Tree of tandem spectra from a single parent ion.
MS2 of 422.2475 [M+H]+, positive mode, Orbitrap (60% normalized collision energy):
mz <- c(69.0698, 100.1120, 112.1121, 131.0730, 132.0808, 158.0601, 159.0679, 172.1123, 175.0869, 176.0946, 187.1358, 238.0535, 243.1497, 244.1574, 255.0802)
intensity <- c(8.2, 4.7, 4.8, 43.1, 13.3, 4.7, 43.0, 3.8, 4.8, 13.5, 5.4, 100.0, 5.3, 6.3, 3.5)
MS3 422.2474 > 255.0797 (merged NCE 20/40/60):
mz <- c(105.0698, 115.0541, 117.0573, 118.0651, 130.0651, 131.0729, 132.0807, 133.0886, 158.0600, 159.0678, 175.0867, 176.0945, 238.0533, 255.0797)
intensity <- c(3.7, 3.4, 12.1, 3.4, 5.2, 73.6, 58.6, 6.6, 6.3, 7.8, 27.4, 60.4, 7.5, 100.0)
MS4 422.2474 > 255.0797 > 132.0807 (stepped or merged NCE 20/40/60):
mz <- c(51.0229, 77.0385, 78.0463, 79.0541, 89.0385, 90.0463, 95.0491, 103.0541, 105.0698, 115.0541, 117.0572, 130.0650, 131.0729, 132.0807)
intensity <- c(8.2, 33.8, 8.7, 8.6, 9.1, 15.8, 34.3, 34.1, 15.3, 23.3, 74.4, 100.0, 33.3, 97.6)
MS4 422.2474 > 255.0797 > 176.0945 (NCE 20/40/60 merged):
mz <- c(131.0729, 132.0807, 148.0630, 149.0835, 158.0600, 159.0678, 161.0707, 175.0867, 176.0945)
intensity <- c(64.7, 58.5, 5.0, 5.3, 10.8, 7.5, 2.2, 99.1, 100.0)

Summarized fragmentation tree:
C22H36N3O3S+ -(C11H21N)-> C11H15N2O3S+ -(C2H5NO3S)-> C9H10N+
C22H36N3O3S+ -(C11H21N)-> C11H15N2O3S+ -(CH3O2S)-> C10H12N2O+
Elemental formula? C22H35N3O3S. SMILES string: C1CCc2cc(C(=O)NCC(C(C)C)N3CCC(C)CC3)ccc2N1S(C)(=O)=O.
